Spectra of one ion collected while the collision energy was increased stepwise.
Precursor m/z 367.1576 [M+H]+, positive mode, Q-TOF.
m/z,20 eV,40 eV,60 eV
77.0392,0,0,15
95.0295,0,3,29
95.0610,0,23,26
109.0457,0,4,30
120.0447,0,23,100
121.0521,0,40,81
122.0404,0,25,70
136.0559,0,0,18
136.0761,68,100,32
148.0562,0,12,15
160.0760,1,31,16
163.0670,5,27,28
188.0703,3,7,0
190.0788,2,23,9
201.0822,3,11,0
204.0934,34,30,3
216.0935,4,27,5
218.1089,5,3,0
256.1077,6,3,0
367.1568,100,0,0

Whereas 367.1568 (C20H20FN4O2+) is the most intense fragment under gentle conditions, 120.0447 (C7H6NO+) prevails under harsh ones.
Question: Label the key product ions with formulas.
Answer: 216.0935 C12H11FN3+; 204.0934 C11H11FN3+; 201.0822 C12H10FN2+; 190.0788 C10H9FN3+; 163.0670 C9H8FN2+; 160.0760 C10H10NO+; 136.0761 C8H10NO+; 120.0447 C7H6NO+
Question: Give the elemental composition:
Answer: C20H19FN4O2
Question: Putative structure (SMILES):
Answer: COc1ccccc1N1CCC(Nc2cnn(-c3ccccc3F)c2)C1=O
